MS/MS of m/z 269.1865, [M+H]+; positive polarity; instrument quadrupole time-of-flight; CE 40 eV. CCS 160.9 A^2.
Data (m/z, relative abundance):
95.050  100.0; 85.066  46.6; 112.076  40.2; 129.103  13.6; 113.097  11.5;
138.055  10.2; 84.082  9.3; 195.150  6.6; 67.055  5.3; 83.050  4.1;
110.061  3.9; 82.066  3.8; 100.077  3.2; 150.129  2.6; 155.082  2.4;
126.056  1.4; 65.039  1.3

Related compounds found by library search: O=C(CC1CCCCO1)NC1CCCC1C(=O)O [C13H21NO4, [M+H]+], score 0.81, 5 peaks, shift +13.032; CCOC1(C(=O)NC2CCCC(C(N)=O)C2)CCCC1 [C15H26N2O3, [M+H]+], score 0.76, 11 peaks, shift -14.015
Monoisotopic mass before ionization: 268.1787
Elemental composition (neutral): C14H24N2O3
Structure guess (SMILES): CCOC1(C(=O)N2CC(C)C(C(N)=O)C2)CCCC1
Record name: (3S,4S)-1-(1-ethoxycyclopentanecarbonyl)-4-methylpyrrolidine-3-carboxamide
